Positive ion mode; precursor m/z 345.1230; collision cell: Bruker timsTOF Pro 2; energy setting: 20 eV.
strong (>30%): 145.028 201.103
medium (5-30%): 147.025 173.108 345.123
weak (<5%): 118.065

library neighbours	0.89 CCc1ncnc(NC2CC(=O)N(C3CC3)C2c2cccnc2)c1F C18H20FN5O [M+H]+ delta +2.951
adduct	[M+H]+
formula	C16H17ClN6O
precursor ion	C16H18ClN6O+
fragments	201.103 C12H13N2O+, 173.108 C11H13N2+, 145.028 C4H6ClN4+
smiles	Nc1ncnc(NC2CC(=O)N(C3CC3)C2c2cccnc2)c1Cl
